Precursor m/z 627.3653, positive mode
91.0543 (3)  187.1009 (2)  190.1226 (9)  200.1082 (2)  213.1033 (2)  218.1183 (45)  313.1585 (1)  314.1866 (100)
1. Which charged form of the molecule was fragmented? [2M+H]+
2. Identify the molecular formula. C18H23N3O2
3. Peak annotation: 314.1866 C18H24N3O2+; 218.1183 C13H16NO2+; 190.1226 C12H16NO+
4. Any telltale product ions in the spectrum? 91.0543 = benzyl/tropylium
5. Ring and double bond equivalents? 9
6. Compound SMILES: Cc1cc(C)n(Cc2ccc(C(=O)N3CCC(CO)C3)cc2)n1
7. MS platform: Bruker timsTOF Pro 2
8. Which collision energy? stepped 20/40/60 eV
9. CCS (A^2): 242.8
